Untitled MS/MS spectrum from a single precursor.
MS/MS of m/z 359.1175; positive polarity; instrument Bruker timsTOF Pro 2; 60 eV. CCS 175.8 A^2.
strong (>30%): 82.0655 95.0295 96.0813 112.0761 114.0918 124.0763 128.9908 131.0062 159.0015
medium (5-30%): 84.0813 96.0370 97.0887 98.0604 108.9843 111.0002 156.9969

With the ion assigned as [M+H]+, the free molecule has mass 359.1175 - 1.0073 = 358.1102.
Within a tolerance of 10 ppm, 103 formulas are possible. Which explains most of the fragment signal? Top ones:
C15H20F2N4S2 +1.3 ppm, 100%
C16H20ClFN2O4 +1.8 ppm, 100%
C17H16ClFN6 -1.9 ppm, 100%
C15H20FN2O5P +2.3 ppm, 100%
Coverage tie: C16H20ClFN2O4 and C15H20F2N4S2. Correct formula C16H20ClFN2O4, mass error +1.8 ppm, RDBE 7.
Given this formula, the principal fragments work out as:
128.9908 C6H3ClF+, loss of C10H18N2O4
114.0918 C6H12NO+, loss of C10H9ClFNO3
112.0761 C6H10NO+, loss of C10H11ClFNO3
96.0813 C6H10N+, loss of C10H11ClFNO4
95.0295 C6H4F+, loss of C10H17ClN2O4
Which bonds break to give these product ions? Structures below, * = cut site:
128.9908 *c1ccc(F)cc1Cl
114.0918 *N1CCCC1(*)COC
112.0761 *N1CCCC1(*)COC
95.0295 *c1ccc(F)cc1*
Pretty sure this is CNC(=O)C1(COC)CCCN1C(=O)COc1ccc(F)cc1Cl - formula checks out as C16H20ClFN2O4.
